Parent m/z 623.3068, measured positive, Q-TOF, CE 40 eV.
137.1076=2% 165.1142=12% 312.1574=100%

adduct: [2M+H]+
neutral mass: 311.1495
formula: C15H17N7O
smiles: CCc1nnc2n1CCN(Cc1nc(-c3cccnc3)no1)C2
